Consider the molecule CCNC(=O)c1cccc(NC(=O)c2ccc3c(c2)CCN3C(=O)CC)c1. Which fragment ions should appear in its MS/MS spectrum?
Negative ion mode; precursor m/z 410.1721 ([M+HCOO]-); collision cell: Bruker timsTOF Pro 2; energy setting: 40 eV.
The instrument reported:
Product m/z	Abundance
118.0294	14
189.0635	11
189.0684	15
306.1234	2
306.1339	2
308.1421	4
364.1661	100
365.1647	5
Collision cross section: 208.1
